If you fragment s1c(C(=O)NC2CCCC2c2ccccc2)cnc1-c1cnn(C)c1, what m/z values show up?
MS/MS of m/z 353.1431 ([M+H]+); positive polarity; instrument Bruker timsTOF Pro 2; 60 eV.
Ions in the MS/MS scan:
strong (>30%): 98.0063 110.0064 125.0171 151.0202 166.0436
medium (5-30%): 86.0063 91.0547 108.0559 112.0218 123.0138 124.0095 139.0325 149.0170 164.0278 209.0490
weak (<5%): 81.0455 122.0061 137.0170 138.0249 168.0230
Ion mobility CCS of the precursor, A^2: 189.6
